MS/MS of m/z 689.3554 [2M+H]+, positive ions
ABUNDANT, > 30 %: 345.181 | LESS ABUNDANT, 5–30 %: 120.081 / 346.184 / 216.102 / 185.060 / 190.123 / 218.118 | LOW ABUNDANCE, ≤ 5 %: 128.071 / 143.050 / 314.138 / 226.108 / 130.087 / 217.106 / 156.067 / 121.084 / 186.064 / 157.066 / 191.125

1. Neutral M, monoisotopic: 344.1736
2. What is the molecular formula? C19H24N2O4
3. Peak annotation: 345.181 C19H25N2O4+; 216.102 C13H14NO2+; 120.081 C8H10N+
4. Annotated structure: CN1C(=O)CCC(C(=O)N2CCCC(C(=O)O)C2)C1c1ccccc1
5. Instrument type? Bruker timsTOF Pro 2
6. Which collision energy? 20/40/60 eV combined
7. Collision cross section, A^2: 258.4
